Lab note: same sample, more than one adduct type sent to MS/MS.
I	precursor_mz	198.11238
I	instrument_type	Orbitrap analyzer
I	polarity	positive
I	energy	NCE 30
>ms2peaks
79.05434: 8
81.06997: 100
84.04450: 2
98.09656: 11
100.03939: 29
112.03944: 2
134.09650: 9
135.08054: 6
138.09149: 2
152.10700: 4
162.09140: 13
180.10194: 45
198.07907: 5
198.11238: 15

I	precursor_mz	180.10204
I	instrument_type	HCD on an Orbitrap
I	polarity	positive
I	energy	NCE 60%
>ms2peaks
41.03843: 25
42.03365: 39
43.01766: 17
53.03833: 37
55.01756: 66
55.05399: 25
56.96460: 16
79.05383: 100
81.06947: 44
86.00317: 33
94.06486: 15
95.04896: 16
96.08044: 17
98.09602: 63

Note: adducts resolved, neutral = 197.1051 from 198.11238 as [M+H]+; 197.1053 from 180.10204 as [M+H-H2O]+.
Formula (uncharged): C10H15NO3
Can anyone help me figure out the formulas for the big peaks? from the [M+H-H2O]+ precursor, 98.09602 C6H12N+; 55.05399 C4H7+; 55.01756 C3H3O+; 42.03365 C2H4N+; 41.03843 C3H5+
Propose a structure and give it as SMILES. CC(C)(C)c1cnc(CCC(=O)O)o1
